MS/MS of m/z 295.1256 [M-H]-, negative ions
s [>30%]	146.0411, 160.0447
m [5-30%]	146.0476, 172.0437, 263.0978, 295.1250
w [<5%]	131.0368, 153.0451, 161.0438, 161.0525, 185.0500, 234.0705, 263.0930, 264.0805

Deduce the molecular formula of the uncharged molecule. C18H17FN2O. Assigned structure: c1(NCc2cccc(COC)c2)ccnc2c(F)cccc12. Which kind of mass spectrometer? Bruker timsTOF Pro 2. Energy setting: 40 eV. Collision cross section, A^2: 174.2.
